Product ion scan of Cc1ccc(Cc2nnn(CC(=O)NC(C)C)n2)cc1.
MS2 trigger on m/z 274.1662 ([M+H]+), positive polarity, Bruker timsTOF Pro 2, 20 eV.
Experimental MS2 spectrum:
masses: [100.077, 274.167, 105.071, 231.150, 189.103, 159.093, 143.094, 204.114, 176.119, 130.067, 86.060, 72.081, 115.087, 132.081, 187.088]
heights: [1000, 973, 964, 692, 291, 226, 178, 160, 109, 107, 77, 66, 57, 54, 35]
assignment: ["C5H10NO+", "C14H20N5O+", "C8H9+", null, null, null, null, null, null, null, "C4H8NO+", "C4H10N+", null, null, null]
